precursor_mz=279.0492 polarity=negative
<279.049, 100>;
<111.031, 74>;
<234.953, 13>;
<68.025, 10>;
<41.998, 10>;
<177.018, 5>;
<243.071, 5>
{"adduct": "[M+Cl]-", "formula": "C8H12N4O5", "fragments": "41.998 CNO-", "class": "Nucleosides, nucleotides, and analogues > Triazole ribonucleosides and ribonucleotides", "groups": "amide, alcohol", "smiles": "O=C(N)c1ncn(C2OC(CO)C(O)C2O)n1", "name": "ribavirin", "main_family": "Trichocomaceae", "instrument": "Orbitrap ID-X", "collision_energy": "merged NCE 15/20/60"}
